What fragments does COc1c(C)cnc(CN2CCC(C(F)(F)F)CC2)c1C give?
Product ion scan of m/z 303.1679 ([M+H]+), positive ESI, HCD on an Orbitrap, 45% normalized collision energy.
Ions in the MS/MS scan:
above 30% of base peak:
120.081 [C8H10N+],150.091 [C9H12NO+]
5-30%:
93.070,138.091 [C8H12NO+],166.084 [C7H11F3N+],303.168 [C15H22F3N2O+]
below 5%:
301.152
